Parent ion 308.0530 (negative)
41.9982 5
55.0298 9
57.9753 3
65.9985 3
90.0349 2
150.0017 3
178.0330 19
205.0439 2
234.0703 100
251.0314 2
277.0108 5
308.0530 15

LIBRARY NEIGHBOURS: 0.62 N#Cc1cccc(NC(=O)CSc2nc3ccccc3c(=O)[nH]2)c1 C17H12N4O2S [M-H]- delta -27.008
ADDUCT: [M-H]-
FORMULA: C13H15N3O2S2
PRECURSOR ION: C13H14N3O2S2-
DIAGNOSTIC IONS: 41.9982 = cyanate
RDBE: 8
SMILES: CNC(=O)CSc1nc2sc3c(c2c(=O)[nH]1)CCCC3
INSTRUMENT: Orbitrap ID-X, MSn scans merged into one pseudo-MS2
COLLISION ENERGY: NCE 20/30/40/60 merged
